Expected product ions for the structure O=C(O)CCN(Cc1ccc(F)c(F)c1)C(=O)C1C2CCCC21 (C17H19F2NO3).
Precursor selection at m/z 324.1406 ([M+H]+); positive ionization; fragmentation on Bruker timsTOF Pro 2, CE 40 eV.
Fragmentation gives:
+ (below 5%): 77.039. ++ (5-30%): 79.055. +++ (above 30% of base peak): 81.070 / 109.066 / 127.036.
CCS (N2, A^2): 173.5
